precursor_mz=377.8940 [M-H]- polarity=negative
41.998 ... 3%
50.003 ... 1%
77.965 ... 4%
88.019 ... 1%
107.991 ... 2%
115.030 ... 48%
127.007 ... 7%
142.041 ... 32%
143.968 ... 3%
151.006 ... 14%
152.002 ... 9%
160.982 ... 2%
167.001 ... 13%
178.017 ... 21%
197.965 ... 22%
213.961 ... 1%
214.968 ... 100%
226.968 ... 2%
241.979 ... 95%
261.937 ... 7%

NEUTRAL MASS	378.9022
FORMULA	C8H8Cl3N3O4S2
FRAGMENTS	241.979 C8H5ClN3O2S-, 214.968 C7H4ClN2O2S-, 77.965 NO2S-
SMILES	NS(=O)(=O)c1cc2c(cc1Cl)NC(C(Cl)Cl)NS2(=O)=O
INSTRUMENT	Orbitrap ID-X
COLLISION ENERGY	60% (normalized)
